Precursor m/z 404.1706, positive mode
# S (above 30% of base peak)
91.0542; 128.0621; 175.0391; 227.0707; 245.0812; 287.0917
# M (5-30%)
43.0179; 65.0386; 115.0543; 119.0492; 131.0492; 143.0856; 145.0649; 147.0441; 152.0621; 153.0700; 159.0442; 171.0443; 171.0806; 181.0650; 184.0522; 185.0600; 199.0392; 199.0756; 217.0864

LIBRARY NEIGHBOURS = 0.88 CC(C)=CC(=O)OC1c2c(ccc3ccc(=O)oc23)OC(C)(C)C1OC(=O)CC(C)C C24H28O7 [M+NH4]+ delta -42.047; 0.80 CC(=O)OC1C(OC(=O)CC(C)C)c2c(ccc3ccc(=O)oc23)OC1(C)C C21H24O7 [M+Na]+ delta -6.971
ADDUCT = [M+NH4]+
CANDIDATE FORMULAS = C21H22O7 (+0.6 ppm), C16H29Cl2FN2OS (+1.6 ppm), C11H24Cl2F4N6 (-2.0 ppm), C13H25F2N4O3PS (+3.8 ppm), C11H23FN6O6S (-4.2 ppm); 63 CHNOPSFCl formulas within 5 ppm
FORMULA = C21H22O7
PRECURSOR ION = C21H26NO7+
RDBE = 11
NAME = Pteryxin
SMILES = c1cc(=O)oc2c3c(ccc12)OC(C)(C)C(OC(C)=O)C3OC(=O)C(C)=CC
MAIN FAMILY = Apiaceae
INSTRUMENT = Orbitrap ID-X, MSn scans merged into one pseudo-MS2
COLLISION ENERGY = NCE 15/20/40/60 merged
